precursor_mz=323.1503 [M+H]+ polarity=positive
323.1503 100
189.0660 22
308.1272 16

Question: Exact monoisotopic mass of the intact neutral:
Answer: 322.1430
Question: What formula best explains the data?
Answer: C18H18N4O2
Question: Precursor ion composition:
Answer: C18H19N4O2+
Question: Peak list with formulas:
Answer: 308.1272 C17H16N4O2+, 189.0660 C10H9N2O2+
Question: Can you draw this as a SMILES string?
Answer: COc1c2ccc(C(=O)N3CCCc4cnccc43)cc2nn1C
Question: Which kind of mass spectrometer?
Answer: Orbitrap ID-X
Question: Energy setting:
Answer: 20% (normalized)
